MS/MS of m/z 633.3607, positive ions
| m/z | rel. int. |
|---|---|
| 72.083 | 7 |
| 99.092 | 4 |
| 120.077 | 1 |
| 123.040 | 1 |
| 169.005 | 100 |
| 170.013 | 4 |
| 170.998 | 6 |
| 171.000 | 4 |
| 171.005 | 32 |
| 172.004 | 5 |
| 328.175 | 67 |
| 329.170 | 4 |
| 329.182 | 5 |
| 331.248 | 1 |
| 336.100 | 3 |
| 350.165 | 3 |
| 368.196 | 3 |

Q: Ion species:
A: [2M+Na]+
Q: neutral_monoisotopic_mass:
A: 305.1852
Q: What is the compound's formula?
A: C15H23N5O2
Q: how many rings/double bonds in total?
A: 7
Q: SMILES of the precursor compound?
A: O=C(N1CCCCC1)N1CCN(C(=O)c2cnn(C)c2)CC1
Q: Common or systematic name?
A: 1-(1-methyl-1H-pyrazole-4-carbonyl)-4-(piperidine-1-carbonyl)piperazine
Q: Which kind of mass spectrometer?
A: Bruker timsTOF Pro 2
Q: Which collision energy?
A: 60 eV
Q: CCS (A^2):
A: 246.9
